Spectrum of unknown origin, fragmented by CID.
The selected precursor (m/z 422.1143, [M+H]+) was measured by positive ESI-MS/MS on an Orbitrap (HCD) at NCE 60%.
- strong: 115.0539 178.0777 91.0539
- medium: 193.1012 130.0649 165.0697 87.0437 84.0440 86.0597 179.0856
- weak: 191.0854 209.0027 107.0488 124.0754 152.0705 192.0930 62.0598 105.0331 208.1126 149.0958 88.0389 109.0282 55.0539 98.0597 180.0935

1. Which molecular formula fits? C20H18F3N3O2S
2. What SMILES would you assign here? Cn1cc(S(=O)(=O)N2Cc3ccccc3C(c3ccccc3)C2)c(C(F)(F)F)n1
